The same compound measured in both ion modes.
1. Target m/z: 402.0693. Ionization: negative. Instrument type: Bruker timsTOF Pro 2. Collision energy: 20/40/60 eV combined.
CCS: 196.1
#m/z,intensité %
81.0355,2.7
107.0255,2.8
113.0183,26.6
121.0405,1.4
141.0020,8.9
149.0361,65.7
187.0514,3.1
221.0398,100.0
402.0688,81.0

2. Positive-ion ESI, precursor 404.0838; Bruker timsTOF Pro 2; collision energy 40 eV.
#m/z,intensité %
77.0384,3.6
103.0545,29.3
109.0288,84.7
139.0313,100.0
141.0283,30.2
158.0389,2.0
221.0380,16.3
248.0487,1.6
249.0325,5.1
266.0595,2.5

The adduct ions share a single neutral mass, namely 403.0766 from 402.0693 as [M-H]-, 403.0765 from 404.0838 as [M+H]+.
1. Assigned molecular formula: C19H18ClN3O3S
2. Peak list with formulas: from the [M+H]+ precursor, 249.0325 C11H9N2O3S+, 221.0380 C10H9N2O2S+, 139.0313 C8H8Cl+, 109.0288 C6H5O2+, 103.0545 C8H7+
3. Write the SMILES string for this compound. Cc1occc1C(=O)Nc1nc(CC(=O)NC(C)c2ccc(Cl)cc2)cs1
4. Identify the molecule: N-[4-({[1-(4-chlorophenyl)ethyl]carbamoyl}methyl)-1,3-thiazol-2-yl]-2-methylfuran-3-carboxamide
